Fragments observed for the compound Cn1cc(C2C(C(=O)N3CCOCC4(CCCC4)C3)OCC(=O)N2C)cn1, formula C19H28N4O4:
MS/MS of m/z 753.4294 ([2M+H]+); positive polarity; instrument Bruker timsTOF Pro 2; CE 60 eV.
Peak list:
over 30%: 95.086 156.139 194.093 222.088 318.182
5 to 30%: 88.040 182.119
CCS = 277.1
